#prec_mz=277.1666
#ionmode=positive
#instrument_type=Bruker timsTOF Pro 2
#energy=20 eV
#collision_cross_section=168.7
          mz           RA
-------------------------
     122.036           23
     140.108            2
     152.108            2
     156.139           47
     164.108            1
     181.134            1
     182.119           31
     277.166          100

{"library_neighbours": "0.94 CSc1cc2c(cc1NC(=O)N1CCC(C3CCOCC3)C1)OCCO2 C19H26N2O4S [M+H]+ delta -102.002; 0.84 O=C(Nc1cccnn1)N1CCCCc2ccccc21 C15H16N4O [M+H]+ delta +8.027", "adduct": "[M+H]+", "formula": "C14H20N4O2", "fragments": "182.119 C10H16NO2+, 156.139 C9H18NO+, 122.036 C5H4N3O+", "groups": "urea; piperidine", "smiles": "O=C(Nc1cccnn1)N1CCC2(CCOCC2)CC1"}
